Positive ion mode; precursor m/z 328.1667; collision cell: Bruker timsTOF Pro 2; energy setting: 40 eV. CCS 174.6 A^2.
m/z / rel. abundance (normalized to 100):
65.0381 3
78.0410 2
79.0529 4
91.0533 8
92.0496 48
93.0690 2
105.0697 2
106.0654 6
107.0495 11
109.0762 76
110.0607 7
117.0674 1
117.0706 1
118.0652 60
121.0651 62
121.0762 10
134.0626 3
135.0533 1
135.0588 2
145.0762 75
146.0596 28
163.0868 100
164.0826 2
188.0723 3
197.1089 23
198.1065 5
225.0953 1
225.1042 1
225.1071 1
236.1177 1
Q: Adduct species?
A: [M+H]+
Q: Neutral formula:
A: C18H21N3O3
Q: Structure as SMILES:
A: COC(C(=O)NCCC(=O)Nc1cccc(C)n1)c1ccccc1
